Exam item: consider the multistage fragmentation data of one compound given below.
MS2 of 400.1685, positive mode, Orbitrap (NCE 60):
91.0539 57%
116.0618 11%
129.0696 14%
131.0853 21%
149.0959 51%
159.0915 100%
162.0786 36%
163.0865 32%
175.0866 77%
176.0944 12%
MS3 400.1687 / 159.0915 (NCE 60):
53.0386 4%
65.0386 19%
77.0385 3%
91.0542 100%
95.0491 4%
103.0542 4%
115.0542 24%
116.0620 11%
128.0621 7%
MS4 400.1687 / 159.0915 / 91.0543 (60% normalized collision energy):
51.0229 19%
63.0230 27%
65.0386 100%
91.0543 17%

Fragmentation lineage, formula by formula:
C21H26N3O3S+, minus C11H15NO3S gives C10H11N2+, minus C3H4N2 gives C7H7+
ADDUCT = [M+H]+
FORMULA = C21H25N3O3S
SMILES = Cc1nn(CCNS(=O)(=O)c2ccc3c(c2)CCCC3)c(C)c1-c1ccco1
